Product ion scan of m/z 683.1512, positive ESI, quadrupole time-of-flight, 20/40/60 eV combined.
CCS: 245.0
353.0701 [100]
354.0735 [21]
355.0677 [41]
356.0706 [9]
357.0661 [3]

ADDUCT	[2M+Na]+
NEUTRAL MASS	330.0805
FORMULA	C14H19ClN2O3S
RDBE	6
